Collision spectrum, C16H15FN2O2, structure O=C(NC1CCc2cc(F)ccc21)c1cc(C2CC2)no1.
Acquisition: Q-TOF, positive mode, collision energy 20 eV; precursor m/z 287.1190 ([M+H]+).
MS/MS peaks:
m/z 287.1192 <1.00>, 153.0664 <1.00>, 135.0612 <0.97>, 110.0607 <0.07>, 82.0657 <0.06>, 108.0447 <0.04>.
